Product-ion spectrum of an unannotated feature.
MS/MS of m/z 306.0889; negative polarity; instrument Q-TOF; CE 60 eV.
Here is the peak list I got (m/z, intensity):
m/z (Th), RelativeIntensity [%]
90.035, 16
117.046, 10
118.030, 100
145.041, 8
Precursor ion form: [M-H]-. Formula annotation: C17H13N3O3. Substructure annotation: amide, lactam, nitrile, benzene ring. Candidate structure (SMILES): N#Cc1ccccc1OCC(=O)N1CC(=O)Nc2ccccc21.
